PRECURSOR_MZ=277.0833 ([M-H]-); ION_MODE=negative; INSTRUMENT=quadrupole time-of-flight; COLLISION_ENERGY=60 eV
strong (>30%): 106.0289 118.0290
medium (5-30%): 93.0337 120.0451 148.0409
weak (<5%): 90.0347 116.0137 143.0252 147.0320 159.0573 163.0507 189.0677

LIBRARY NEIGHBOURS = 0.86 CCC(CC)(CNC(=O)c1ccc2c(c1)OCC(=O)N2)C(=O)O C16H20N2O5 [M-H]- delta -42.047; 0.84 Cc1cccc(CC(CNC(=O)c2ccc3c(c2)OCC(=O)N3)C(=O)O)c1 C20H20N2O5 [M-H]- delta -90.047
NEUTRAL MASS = 278.0903
FORMULA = C13H14N2O5
FRAGMENTS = 148.0409 C8H6NO2-; 120.0451 C7H6NO-; 118.0290 C7H4NO-; 106.0289 C6H4NO-; 93.0337 C6H5O-
GROUPS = carboxylic acid, amide, lactam, benzene ring
SMILES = O=C(O)CCCNC(=O)c1ccc2c(c1)OCC(=O)N2
NAME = 4-[(3-oxo-3,4-dihydro-2H-1,4-benzoxazin-7-yl)formamido]butanoic acid
